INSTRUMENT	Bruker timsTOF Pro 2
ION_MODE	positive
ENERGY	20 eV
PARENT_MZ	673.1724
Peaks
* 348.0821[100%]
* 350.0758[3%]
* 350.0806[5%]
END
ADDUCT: [2M+Na]+
FORMULA: C14H19N3O2S2
